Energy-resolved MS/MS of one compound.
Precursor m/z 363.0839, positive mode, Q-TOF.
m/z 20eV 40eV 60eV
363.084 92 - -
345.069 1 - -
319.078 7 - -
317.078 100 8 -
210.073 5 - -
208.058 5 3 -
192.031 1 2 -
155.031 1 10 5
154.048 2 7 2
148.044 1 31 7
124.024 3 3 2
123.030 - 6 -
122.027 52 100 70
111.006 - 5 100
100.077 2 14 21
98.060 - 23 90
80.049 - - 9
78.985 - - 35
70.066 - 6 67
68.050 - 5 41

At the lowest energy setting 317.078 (C10H16F3N2O4S+) is the base peak; at the highest, 111.006 (C3H2F3O+) is.
Adduct: [M+H]+
Fragments: 317.078 C10H16F3N2O4S+, 148.044 C5H10NO2S+, 122.027 C3H8NO2S+, 111.006 C3H2F3O+, 100.077 C5H10NO+, 98.060 C5H8NO+, 78.985 CH3O2S+, 70.066 C4H8N+
Formula: C11H17F3N2O6S
Name: 2-(N-{[4-(3,3,3-trifluoropropanoyl)morpholin-2-yl]methyl}methanesulfonamido)acetic acid
Smiles: CS(=O)(=O)N(CC(=O)O)CC1CN(C(=O)CC(F)(F)F)CCO1
